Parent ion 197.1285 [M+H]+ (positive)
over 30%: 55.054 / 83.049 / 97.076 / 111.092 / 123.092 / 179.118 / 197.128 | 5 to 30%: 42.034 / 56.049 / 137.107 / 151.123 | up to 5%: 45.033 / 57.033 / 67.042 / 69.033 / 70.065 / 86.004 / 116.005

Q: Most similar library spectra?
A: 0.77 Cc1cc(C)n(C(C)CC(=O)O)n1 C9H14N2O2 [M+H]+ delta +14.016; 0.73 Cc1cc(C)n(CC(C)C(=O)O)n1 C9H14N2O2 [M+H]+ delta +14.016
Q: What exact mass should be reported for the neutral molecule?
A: 196.1212
Q: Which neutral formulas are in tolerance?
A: C10H16N2O2 (+0.2 ppm), C5H17ClN6 (+4.6 ppm)
Q: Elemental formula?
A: C10H16N2O2
Q: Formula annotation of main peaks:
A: 179.118 C10H15N2O+; 151.123 C9H15N2+; 137.107 C8H13N2+; 123.092 C7H11N2+; 111.092 C6H11N2+; 97.076 C5H9N2+; 83.049 C5H7O+; 55.054 C4H7+
Q: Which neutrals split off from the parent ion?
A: H2O (water) to 179.118, CH2O2 (formic acid (or H2O + CO)) to 151.123
Q: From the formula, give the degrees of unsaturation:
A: 4
Q: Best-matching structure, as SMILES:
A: Cc1cc(C)n(C(C)C(C)C(=O)O)n1
Q: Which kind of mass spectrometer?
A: Orbitrap ID-X, MSn scans merged into one pseudo-MS2
Q: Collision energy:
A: stepped or merged NCE 20/30/40/60
